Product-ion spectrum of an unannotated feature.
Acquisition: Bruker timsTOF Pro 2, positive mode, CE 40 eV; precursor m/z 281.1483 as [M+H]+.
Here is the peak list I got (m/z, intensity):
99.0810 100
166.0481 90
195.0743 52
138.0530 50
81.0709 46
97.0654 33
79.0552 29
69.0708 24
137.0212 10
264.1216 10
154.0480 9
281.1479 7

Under [M+H]+, neutral M equals 281.1483 - 1.0073 = 280.1410 Da.
17 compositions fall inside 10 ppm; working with C12H19F3N2O2 (+4.1 ppm; RDBE 3).
Fragment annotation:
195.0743 C7H10F3N2O+, loss of C5H10O
166.0481 C6H7F3NO+, loss of C6H13NO
138.0530 C5H7F3N+, loss of C7H13NO2
99.0810 C6H11O+, loss of C6H9F3N2O
81.0709 C6H9+, loss of C6H11F3N2O2
The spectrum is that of (3S,4S)-1-[(oxan-4-yl)methyl]-4-(trifluoromethyl)pyrrolidine-3-carboxamide, C12H19F3N2O2, SMILES NC(=O)C1CN(CC2CCOCC2)CC1C(F)(F)F.
Other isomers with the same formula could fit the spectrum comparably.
